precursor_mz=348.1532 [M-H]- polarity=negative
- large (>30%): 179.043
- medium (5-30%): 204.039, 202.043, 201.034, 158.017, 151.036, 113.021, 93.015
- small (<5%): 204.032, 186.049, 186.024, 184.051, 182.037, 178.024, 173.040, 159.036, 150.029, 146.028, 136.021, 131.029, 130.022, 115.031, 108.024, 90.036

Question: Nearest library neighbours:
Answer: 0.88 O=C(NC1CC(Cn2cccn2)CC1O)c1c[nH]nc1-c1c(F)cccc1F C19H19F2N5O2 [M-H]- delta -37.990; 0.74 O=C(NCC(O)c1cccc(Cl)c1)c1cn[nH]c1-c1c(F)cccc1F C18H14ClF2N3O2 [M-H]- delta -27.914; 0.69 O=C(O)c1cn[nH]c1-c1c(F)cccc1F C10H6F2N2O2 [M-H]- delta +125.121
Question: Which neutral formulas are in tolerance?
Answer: C9H23F3N7O2P (+0.5 ppm), C18H21F2N3O2 (+0.8 ppm), C10H20FN9O4 (-5.0 ppm); 50 CHNOPSFCl formulas within 10 ppm
Question: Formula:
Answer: C18H21F2N3O2
Question: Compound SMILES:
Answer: CC1(C)CC(NC(=O)c2c[nH]nc2-c2c(F)cccc2F)C(C)(C)O1
Question: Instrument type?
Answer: Bruker timsTOF Pro 2
Question: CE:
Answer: 60 eV
Question: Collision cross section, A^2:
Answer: 183.9
